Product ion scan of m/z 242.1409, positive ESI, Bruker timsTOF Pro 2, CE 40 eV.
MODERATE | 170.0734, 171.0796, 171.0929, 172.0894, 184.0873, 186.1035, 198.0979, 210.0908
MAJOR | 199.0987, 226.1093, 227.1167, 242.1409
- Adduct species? [M+H]+
- What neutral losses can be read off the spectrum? CH3 (a methyl radical) to 227.1167
- Proposed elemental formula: C13H15N5
- Proposed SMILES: Cc1cccc2nc(-c3cnn(C)c3N)n(C)c12
- Name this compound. 4-(1,7-dimethyl-1H-1,3-benzodiazol-2-yl)-1-methyl-1H-pyrazol-5-amine
